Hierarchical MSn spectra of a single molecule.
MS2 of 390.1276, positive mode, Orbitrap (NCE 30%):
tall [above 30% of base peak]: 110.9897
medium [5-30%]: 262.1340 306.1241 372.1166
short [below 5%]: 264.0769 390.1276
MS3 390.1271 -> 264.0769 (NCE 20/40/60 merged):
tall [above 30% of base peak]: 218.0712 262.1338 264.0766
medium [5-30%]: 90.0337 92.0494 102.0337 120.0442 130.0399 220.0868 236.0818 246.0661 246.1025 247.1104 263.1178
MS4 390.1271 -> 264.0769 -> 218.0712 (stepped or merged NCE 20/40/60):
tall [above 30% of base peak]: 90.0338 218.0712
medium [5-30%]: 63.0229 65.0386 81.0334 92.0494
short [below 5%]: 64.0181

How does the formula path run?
C22H20N3O2S+ -(C7H10S)-> C15H10N3O2+ -(CH2O2)-> C14H8N3+
Q: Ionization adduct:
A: [M+H]+
Q: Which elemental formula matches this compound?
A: C22H19N3O2S
Q: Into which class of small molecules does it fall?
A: Anilides
Q: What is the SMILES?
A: CC(C)c1ccc(NC(=O)c2cccs2)c(-c2nc3ccccc3[nH]c2=O)c1
